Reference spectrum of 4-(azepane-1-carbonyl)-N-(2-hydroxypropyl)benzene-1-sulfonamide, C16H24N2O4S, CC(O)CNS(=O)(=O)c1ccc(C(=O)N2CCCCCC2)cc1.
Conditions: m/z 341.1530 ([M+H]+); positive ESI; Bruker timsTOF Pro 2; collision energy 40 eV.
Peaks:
W, ≤ 5 %: 105.0335 [C7H5O+], 159.1046 [C11H13N+], 160.0764 [C10H10NO+], 242.0485 [C10H12NO4S+]. M, 5–30 %: 96.0809 [C6H10N+], 146.0604 [C9H8NO+], 178.0868, 184.9908, 202.1234 [C13H16NO+], 218.1180, 284.0949 [C13H18NO4S+]. S, > 30 %: 174.1284 [C12H16N+].
CCS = 187.4
